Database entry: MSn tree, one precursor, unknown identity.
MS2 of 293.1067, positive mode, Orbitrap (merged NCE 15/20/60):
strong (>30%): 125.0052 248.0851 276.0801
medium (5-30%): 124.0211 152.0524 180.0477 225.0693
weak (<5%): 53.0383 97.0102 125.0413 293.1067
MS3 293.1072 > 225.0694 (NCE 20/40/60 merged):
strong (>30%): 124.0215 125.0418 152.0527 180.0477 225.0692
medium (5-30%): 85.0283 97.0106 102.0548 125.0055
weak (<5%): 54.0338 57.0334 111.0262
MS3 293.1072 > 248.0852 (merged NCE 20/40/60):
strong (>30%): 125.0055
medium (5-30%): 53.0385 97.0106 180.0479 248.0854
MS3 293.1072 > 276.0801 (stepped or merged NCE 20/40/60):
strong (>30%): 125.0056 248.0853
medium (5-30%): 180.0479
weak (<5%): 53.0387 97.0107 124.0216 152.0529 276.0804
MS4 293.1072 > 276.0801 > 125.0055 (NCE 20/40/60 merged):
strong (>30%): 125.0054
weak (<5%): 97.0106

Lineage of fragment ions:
C13H17N4O2S+ -(C3H4N2)-> C10H13N2O2S+
C13H17N4O2S+ -(CH3NO)-> C12H14N3OS+
C13H17N4O2S+ -(H3N)-> C13H14N3O2S+ -(C7H9N3O)-> C6H5OS+
Q: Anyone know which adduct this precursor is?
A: [M+H]+
Q: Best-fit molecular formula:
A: C13H16N4O2S
Q: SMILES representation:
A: Cc1csc(C(=O)NC(C)(Cn2cccn2)C(N)=O)c1
